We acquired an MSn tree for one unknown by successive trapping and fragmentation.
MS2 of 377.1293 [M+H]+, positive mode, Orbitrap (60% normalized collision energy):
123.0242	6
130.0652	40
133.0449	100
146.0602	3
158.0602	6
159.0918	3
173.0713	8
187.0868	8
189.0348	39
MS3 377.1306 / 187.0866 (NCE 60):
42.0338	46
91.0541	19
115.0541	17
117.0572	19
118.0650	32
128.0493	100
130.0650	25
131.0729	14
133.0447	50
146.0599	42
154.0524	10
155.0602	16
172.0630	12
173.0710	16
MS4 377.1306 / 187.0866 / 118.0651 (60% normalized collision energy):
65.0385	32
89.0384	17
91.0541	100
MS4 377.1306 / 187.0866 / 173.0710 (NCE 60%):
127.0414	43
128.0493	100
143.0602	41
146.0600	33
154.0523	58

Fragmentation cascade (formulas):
C22H18FN2O3+, minus C11H7FO2 gives C11H11N2O+, minus C3H3NO gives C8H8N+
C22H18FN2O3+, minus C11H7FO2 gives C11H11N2O+, minus CH2 gives C10H9N2O+
FORMULA	C22H17FN2O3
SMILES	CN(Cc1cc(=O)[nH]c2ccccc12)C(=O)c1ccc(-c2ccc(F)cc2)o1
